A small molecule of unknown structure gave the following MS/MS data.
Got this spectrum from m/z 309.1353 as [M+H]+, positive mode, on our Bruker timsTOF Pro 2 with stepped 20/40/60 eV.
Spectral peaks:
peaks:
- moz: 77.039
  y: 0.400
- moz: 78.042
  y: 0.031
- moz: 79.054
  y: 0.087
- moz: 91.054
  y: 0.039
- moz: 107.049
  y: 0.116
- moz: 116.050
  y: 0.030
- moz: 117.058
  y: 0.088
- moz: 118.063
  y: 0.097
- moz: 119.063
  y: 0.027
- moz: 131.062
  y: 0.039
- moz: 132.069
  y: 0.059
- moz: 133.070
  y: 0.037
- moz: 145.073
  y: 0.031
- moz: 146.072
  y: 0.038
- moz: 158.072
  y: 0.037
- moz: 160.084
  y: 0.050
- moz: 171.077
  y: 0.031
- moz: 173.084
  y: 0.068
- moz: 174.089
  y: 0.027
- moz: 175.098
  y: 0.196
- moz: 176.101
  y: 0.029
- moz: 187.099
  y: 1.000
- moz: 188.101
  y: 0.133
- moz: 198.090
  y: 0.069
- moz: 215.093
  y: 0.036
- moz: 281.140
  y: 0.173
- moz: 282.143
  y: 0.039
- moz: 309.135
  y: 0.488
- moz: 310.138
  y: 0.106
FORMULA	C17H16N4O2
SMILES	Cn1cnnc1-c1ccccc1NC(=O)COc1ccccc1
